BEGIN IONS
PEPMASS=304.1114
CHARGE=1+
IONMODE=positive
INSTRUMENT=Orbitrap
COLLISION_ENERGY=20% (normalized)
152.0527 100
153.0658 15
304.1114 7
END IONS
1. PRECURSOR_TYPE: [M+H]+
2. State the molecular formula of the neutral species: C15H17N3O2S
3. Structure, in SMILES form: CN(Cc1nc2c(s1)CCCC2)C(=O)c1ccc[nH]c1=O
4. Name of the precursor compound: 2-hydroxy-N-methyl-N-[(4,5,6,7-tetrahydro-1,3-benzothiazol-2-yl)methyl]pyridine-3-carboxamide
